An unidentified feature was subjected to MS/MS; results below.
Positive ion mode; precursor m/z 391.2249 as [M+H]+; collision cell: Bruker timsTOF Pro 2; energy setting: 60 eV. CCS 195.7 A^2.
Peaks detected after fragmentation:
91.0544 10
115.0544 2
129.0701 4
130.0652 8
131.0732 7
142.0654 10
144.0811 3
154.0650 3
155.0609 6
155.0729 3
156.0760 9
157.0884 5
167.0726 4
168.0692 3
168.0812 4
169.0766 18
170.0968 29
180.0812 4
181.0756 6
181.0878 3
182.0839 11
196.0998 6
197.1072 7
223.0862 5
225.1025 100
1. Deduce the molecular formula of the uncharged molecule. C22H26N6O
2. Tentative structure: C1C(c2n[nH]c(C)n2)CCCN1C(=O)c1nn(-c2ccccc2C)c2c1CCC2
